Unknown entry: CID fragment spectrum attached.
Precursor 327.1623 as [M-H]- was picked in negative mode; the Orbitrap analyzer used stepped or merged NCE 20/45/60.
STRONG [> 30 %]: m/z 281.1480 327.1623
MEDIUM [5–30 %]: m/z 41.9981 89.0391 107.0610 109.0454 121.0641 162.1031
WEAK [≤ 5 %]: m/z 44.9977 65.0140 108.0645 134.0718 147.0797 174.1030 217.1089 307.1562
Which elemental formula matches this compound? C18H21FN4O. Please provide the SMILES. O=C(c1cccc(C)c1F)N1CCCC(c2n[nH]c(C3CC3)n2)C1.
